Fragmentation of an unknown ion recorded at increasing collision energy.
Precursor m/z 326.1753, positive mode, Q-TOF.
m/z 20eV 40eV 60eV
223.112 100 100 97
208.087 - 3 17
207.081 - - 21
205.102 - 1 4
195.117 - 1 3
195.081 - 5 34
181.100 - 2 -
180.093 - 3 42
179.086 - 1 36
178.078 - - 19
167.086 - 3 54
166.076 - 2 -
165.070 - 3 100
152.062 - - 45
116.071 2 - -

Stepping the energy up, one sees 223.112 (C16H15O+) lose its lead to 165.070 (C13H9+).
{"adduct": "[M+H]+", "fragments": "223.112 C16H15O+, 208.087 C15H12O+, 207.081 C15H11O+, 195.081 C14H11O+, 180.093 C14H12+, 179.086 C14H11+, 178.078 C14H10+, 167.086 C13H11+", "formula": "C20H23NO3", "smiles": "CC1Cc2cc(-c3ccc(CNC(=O)C(C)(C)O)cc3)ccc2O1"}
